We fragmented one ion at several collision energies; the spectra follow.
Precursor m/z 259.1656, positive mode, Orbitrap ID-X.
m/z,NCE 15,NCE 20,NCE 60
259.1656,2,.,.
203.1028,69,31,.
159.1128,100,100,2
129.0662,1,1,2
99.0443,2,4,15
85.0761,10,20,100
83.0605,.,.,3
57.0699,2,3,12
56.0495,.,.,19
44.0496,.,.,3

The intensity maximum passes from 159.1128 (C7H15N2O2+) at low energy to 85.0761 (C4H9N2+) at high energy.
Adduct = [M+H]+
Fragments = 203.1028 C8H15N2O4+; 159.1128 C7H15N2O2+; 99.0443 C5H7O2+; 85.0761 C4H9N2+; 57.0699 C4H9+; 56.0495 C3H6N+
Formula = C12H22N2O4
Smiles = O=C(OC(C)(C)C)N1CCNCC1CC(=O)OC
